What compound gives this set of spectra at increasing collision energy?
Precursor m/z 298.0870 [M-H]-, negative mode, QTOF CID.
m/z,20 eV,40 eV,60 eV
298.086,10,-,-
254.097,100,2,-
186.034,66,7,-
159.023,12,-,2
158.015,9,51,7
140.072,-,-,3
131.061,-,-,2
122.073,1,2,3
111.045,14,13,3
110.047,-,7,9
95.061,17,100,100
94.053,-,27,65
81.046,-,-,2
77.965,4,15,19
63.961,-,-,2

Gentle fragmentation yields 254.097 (C11H16N3O2S-) as the main ion, while stronger fragmentation makes 95.061 (C5H7N2-) the main ion.
{"fragments": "254.097 C11H16N3O2S-, 186.034 C6H8N3O2S-, 159.023 C5H7N2O2S-, 158.015 C5H6N2O2S-, 111.045 C6H7O2-, 95.061 C5H7N2-, 77.965 NO2S-", "formula": "C12H17N3O4S", "smiles": "Cc1n[nH]c(C)c1S(=O)(=O)N1CC2(CCC2)C1C(=O)O", "name": "2-[(3,5-dimethyl-1H-pyrazol-4-yl)sulfonyl]-2-azaspiro[3.3]heptane-1-carboxylic acid"}
